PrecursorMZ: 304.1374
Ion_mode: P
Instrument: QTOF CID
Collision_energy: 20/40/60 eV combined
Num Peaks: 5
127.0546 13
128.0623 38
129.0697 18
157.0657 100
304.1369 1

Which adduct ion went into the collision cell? [M+H]+. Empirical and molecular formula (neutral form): C17H21NO2S. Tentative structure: CC1CN(C(=O)c2ccc3c(c2)CCC=C3)CC(C)S1=O. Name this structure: 4-(7,8-dihydronaphthalene-2-carbonyl)-2,6-dimethyl-1lambda4-thiomorpholin-1-one.
